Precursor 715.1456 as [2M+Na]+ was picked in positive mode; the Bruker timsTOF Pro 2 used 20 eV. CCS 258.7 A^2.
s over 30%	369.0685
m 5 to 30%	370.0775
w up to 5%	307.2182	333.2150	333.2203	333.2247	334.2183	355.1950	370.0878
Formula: C17H15FN2O3S
Elemental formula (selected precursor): C34H30F2N4NaO6S2+
